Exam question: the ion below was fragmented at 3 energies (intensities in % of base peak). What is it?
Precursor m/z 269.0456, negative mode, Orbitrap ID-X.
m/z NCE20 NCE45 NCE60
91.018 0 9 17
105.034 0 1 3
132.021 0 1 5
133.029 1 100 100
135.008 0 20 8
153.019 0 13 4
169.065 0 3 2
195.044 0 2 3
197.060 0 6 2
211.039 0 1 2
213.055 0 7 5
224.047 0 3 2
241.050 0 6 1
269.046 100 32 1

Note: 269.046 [C15H9O5-] is the top peak at low CE, replaced by 133.029 [C8H5O2-] once the energy is high.
{"adduct": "[M-H]-", "fragments": "135.008 C7H3O3-; 133.029 C8H5O2-; 91.018 C6H3O-", "formula": "C15H10O5", "class": "Phenylpropanoids and polyketides > Aurone flavonoids", "smiles": "O=C1C(=Cc2ccc(O)c(O)c2)Oc2cc(O)ccc21", "name": "Sulfuretin", "reported_from": "Toxicodendron vernicifluum, Dalbergia odorifera and others"}
